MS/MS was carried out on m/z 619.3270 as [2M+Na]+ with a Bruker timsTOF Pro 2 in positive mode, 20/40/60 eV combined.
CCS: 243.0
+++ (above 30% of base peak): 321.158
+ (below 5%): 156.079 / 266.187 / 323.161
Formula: C18H22N2O2
Smiles: CC1(O)CCCN(C(=O)C2(c3ccc(C#N)cc3)CC2)CC1
Name: 4-[1-(4-hydroxy-4-methylazepane-1-carbonyl)cyclopropyl]benzonitrile
